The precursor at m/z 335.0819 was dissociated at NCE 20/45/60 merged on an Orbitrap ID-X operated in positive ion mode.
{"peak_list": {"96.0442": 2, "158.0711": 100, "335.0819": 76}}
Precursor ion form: [M+H]+
Predicted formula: C15H10N8S
Groups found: pyridine, imidazole
What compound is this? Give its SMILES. n1ccnc(-c2nn3c(-c4c(C)nc5ccccn45)nnc3s2)c1
